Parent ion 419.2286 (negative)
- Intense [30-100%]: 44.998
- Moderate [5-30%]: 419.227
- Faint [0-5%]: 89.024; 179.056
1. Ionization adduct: [M+HCOO]-
2. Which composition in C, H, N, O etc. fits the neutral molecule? C19H34O7
3. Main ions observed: 44.998 CHO2-
4. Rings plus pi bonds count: 3
5. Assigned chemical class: Fatty acyl glycosides
6. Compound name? Linarionoside B
7. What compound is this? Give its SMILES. CC1=C(CCC(C)OC2OC(CO)C(O)C(O)C2O)C(C)(C)CC(O)C1
8. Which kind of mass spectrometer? Orbitrap ID-X
9. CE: 20% (normalized)
